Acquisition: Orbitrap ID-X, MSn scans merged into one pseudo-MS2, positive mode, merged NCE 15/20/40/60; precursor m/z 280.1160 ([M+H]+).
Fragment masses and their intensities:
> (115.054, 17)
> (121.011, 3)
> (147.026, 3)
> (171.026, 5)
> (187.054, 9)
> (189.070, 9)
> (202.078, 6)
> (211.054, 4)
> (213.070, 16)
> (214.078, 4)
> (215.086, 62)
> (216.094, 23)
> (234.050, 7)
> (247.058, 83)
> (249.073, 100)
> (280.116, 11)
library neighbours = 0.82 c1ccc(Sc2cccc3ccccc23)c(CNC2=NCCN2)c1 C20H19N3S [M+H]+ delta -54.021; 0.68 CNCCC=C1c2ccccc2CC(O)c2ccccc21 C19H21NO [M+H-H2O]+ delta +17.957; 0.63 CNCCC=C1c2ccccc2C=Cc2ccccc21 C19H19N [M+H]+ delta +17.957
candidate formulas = C18H17NS (+2.0 ppm), C15H18FNOS (-2.1 ppm), C10H18F5NS (+2.6 ppm), C10H13N7O3 (+2.6 ppm); 11 CHNOPSFCl formulas within 5 ppm
formula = C18H17NS
smiles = CNCc1ccccc1Sc1cccc2ccccc12
name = IFN alpha-IFNAR-IN-1
